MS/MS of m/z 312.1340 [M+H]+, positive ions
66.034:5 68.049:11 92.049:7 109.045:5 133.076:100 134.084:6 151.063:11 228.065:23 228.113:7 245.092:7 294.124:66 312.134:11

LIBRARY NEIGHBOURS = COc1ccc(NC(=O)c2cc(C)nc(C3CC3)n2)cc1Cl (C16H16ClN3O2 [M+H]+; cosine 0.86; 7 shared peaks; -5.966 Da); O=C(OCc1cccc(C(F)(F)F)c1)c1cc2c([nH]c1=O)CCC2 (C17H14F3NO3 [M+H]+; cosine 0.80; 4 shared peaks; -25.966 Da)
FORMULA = C17H17N3O3
FRAGMENTS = 294.124 C17H16N3O2+, 228.113 C13H14N3O+, 151.063 C8H9NO2+, 133.076 C8H9N2+, 92.049 C6H6N+
NEUTRAL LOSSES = H2O (water) to 294.124
SMILES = Cc1cc(C(=O)Nc2ccc3c(c2)OCCO3)nc(C2CC2)n1
INSTRUMENT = Orbitrap ID-X
COLLISION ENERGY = NCE 45
